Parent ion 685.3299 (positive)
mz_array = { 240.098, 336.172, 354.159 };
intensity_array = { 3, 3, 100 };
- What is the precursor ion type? [2M+Na]+
- Formula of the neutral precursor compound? C18H22FN3O2
- Product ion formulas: 354.159 C18H22FN3NaO2+
- Which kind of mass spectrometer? Bruker timsTOF Pro 2
- Collision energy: 20/40/60 eV combined
- Collision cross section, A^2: 245.2
